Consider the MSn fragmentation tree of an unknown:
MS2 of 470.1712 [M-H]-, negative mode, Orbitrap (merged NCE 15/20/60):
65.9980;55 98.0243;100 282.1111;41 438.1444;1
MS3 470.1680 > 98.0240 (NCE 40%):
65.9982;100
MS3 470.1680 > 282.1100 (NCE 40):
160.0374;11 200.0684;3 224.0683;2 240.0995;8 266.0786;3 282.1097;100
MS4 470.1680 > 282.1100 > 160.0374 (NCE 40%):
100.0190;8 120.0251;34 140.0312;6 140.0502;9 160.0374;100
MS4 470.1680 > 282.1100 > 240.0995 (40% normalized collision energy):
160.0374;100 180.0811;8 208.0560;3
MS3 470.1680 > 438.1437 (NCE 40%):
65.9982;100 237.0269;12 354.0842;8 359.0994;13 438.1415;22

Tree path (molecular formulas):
C25H23F3N3O3- -(C21H19F3N2O)-> C4H4NO2-
C25H23F3N3O3- -(CH4O)-> C24H19F3N3O2-
- Which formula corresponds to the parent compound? C25H24F3N3O3
- Putative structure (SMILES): C(F)(F)(F)c1cccc(N2C(N)=C(C(=O)OC)C(c3cccnc3)C3=C2CC(C)(C)CC3=O)c1
